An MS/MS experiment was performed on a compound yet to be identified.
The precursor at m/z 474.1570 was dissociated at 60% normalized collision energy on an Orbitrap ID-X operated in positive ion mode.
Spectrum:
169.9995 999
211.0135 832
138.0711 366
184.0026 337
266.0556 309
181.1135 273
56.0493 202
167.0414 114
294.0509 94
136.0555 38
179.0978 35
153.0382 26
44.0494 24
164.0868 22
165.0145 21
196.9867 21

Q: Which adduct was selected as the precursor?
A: [M+H]+
Q: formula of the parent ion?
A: C23H23F3N5OS+
Q: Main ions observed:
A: 294.0509 C13H10F2N3OS+; 266.0556 C12H10F2N3S+; 181.1135 C10H14FN2+; 138.0711 C8H9FN+; 56.0493 C3H6N+
Q: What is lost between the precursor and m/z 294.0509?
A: C10H13FN2
Q: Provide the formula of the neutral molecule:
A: C23H22F3N5OS
Q: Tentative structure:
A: c1(C(c2sc3nc(CC)nn3c2O)N2CCN(c3ccc(F)cc3)CC2)ccc(F)c(F)c1
